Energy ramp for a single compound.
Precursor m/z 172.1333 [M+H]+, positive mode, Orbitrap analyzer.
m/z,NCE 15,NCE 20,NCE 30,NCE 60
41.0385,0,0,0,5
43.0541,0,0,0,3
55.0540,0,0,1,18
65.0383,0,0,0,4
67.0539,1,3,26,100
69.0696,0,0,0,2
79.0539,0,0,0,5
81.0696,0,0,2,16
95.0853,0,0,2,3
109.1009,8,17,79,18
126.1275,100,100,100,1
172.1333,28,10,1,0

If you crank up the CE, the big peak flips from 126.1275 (C8H16N+) to 67.0539 (C5H7+).
formula: C9H17NO2
smiles: CC1CCCC(C(N)C(=O)O)C1
